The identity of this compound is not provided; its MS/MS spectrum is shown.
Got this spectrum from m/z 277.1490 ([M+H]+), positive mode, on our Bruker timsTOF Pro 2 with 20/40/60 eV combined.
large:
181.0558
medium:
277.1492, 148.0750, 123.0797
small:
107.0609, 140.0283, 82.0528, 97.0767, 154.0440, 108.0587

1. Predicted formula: C14H20N4S
2. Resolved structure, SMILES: Cc1cc2nnc(SC3CCCC3(C)C)n2c(C)n1
